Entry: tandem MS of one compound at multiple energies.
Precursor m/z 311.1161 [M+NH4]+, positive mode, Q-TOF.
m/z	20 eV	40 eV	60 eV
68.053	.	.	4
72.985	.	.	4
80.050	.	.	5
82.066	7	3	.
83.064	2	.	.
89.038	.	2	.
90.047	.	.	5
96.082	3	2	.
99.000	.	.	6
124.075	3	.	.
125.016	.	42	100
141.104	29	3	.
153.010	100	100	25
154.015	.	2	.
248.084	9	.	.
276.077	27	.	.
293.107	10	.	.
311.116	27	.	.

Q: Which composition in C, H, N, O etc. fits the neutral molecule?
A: C11H14F3N3OS
Q: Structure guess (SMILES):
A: CC1CC1NC(=O)N(C)Cc1nc(C(F)(F)F)cs1
